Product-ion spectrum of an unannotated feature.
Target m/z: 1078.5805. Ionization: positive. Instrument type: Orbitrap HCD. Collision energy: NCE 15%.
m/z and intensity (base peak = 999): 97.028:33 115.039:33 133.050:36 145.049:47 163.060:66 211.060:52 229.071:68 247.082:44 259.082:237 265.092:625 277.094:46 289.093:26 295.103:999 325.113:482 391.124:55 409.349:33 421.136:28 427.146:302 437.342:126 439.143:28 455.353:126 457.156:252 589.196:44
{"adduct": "[M+NH4]+", "neutral_mass": "1060.5454", "precursor_ion": "C52H88NO22+", "fragments": "437.342 C30H45O2+, 325.113 C12H21O10+, 295.103 C11H19O9+, 265.092 C10H17O8+, 259.082 C11H15O7+", "formula": "C52H84O22", "rdbe": "11", "class": "Terpene glycosides", "np_class": "Terpenoids; Triterpenoids", "groups": "carboxylic acid, alcohol, glycoside", "smiles": "CC1(C)CCC2(C(=O)O)C(O)CC3(C)C(=CCC4C5(C)CCC(OC6OC(COC7OCC(O)C(O)C7OC7OCC(O)C(O)C7O)C(O)C(O)C6OC6OC(CO)C(O)C(O)C6O)C(C)(C)C5CCC43C)C2C1"}
